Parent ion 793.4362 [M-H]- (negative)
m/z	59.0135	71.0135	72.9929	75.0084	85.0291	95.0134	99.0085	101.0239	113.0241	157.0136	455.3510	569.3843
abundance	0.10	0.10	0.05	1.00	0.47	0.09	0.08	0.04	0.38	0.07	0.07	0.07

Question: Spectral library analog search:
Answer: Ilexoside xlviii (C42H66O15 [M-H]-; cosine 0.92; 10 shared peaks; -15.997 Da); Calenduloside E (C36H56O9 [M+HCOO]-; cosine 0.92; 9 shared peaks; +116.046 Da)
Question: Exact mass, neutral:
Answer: 794.4453
Question: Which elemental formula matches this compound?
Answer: C42H66O14
Question: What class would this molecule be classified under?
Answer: Lipids and lipid-like molecules > Prenol lipids > Terpene glycosides
Question: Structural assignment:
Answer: OC1C(CO)OC(OC(=O)C23CCC(C)(C)CC2C2=CCC4C5(C)CCC(OC6OC(C(=O)O)C(O)C(O)C6O)C(C)(C)C5CCC4(C)C2(C)CC3)C(O)C1O
Question: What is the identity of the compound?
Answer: Wedelin
Question: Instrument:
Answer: Orbitrap ID-X
Question: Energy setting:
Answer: 45% (normalized)
